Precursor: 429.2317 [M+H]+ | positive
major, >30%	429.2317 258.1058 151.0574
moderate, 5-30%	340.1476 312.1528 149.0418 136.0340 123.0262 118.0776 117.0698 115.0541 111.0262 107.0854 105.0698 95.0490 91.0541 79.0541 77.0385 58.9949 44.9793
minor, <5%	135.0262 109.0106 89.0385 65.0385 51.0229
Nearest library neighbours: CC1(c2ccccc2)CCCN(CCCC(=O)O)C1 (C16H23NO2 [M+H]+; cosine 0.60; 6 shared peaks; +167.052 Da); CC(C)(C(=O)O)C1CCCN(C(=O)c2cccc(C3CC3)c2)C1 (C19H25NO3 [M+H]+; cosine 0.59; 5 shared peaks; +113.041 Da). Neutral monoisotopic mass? 428.2246. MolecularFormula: C23H32N4O2S. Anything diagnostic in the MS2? 91.0541 = benzyl/tropylium, 77.0385 = phenyl. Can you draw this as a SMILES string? COCCCNC(=O)C1CCN(c2ccc(Sc3ccc(C(C)C)cc3)nn2)CC1. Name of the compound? N-(3-METHOXYPROPYL)-1-(6-{[4-(PROPAN-2-YL)PHENYL]SULFANYL}PYRIDAZIN-3-YL)PIPERIDINE-4-CARBOXAMIDE. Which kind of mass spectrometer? Orbitrap ID-X, MSn scans merged into one pseudo-MS2. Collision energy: merged NCE 20/40/45/60.
